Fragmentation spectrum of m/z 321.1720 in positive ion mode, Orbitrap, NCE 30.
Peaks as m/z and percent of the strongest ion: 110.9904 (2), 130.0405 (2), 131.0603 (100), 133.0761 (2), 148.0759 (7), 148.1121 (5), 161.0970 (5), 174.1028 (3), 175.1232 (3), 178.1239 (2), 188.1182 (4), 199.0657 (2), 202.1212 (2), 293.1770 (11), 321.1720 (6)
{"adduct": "[M+H]+", "precursor_ion": "C19H21N4O+", "fragments": "293.1770 C18H21N4+; 161.0970 C11H13O+; 148.1121 C10H14N+; 148.0759 C9H10NO+; 131.0603 C8H7N2+", "formula": "C19H20N4O", "smiles": "O=C1CN(Cc2cn3ccccc3n2)CCN1Cc1ccccc1"}
